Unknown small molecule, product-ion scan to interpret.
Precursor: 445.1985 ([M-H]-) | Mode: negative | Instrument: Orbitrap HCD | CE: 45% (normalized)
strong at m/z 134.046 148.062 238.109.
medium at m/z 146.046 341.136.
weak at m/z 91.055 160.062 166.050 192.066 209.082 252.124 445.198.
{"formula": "C24H26N6O3", "smiles": "COc1cc(OC)cc(C(=O)NCCn2ncc3c(NCCc4ccccc4)ncnc32)c1"}
